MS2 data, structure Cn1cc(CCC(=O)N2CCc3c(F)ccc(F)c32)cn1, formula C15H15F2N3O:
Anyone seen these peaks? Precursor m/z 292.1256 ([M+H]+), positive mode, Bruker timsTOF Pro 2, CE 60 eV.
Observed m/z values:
{"mz": [95.061, 109.077, 68.050, 127.036, 109.045, 164.031, 156.062, 154.047], "ab": [999, 52, 51, 32, 29, 29, 27, 22]}
Collision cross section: 170.1
